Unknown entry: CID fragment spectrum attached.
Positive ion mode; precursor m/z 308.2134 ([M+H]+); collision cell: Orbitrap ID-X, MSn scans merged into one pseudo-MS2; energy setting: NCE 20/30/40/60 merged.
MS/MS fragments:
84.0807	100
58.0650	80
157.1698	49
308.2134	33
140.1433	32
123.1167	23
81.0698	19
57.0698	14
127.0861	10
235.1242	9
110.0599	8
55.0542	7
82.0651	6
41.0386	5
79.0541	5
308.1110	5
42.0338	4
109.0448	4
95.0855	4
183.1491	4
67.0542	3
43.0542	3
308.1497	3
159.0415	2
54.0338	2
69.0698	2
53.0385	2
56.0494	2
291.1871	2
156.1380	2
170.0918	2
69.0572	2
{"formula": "C17H26FN3O", "groups": "secondary amine; urea; benzene ring; piperidine; aryl fluoride", "smiles": "CC1(C)CC(NC(=O)NCc2cccc(F)c2)CC(C)(C)N1"}
